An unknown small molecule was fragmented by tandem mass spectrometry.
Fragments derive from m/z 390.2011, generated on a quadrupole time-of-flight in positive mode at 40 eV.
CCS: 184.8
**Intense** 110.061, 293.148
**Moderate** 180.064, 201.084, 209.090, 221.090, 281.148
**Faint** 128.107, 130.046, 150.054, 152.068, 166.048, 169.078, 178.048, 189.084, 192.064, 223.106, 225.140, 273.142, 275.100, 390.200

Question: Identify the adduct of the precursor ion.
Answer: [M+H]+
Question: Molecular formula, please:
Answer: C18H26F3N3O3
Question: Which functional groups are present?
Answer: amide; tertiary amine; morpholine; pyrrolidine; trifluoromethyl
Question: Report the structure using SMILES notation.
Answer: Cc1nc(CN2CC(C(=O)N3CCOCC3(C)C)C(C(F)(F)F)C2)oc1C
